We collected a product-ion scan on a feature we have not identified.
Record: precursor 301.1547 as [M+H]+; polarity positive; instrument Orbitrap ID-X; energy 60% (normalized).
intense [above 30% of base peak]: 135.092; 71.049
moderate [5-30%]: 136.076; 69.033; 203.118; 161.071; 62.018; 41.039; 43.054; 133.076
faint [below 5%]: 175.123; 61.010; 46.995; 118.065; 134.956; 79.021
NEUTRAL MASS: 300.1474
FORMULA: C17H20N2O3
SMILES: O=C(Nc1ccc2c(c1)N(C(=O)C1CCCO1)CC2)C1CC1
